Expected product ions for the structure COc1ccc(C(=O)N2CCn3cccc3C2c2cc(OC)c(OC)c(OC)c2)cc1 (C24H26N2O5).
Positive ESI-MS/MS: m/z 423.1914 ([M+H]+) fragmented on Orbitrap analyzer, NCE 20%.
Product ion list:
above 30% of base peak: m/z 135.044
5-30%: m/z 255.113,423.191,272.128,246.113,178.086
below 5%: m/z 228.102
